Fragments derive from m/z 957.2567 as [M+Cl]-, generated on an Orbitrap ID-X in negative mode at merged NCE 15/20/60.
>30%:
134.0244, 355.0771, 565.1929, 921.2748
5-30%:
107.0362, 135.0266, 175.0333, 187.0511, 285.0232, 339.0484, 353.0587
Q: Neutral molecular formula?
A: C46H47ClN8O9S
Q: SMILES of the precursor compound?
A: Cc1sc2c(c1C)C(c1ccc(Cl)cc1)=NC(CC(=O)Nc1ccc(OCCOCCOCCOCCNc3cccc4c3C(=O)N(C3CCC(=O)NC3=O)C4=O)cc1)c1nnc(C)n1-2
